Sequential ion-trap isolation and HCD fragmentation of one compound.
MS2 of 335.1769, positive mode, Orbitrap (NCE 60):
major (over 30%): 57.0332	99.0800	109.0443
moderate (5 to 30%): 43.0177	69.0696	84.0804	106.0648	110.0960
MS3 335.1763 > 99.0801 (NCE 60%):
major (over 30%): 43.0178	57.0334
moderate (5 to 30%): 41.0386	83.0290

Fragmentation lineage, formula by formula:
C18H24FN2O3+ -(C12H13FN2O2)-> C6H11O+
1. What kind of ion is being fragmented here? [M+H]+
2. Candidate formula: C18H23FN2O3
3. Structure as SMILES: c1(F)ccc(CN2CCC(NC(=O)C3(C)CCCOC3)C2=O)cc1
